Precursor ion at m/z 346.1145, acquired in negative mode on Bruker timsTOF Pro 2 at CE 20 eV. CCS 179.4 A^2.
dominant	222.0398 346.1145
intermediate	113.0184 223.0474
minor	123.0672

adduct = [M-H]-
neutral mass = 347.1216
formula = C16H18FN5OS
name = 3-{[(1-cyclopropyl-1H-1,2,3,4-tetrazol-5-yl)methyl]sulfanyl}-1-(3-fluorophenyl)piperidin-2-one
smiles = O=C1C(SCc2nnnn2C2CC2)CCCN1c1cccc(F)c1
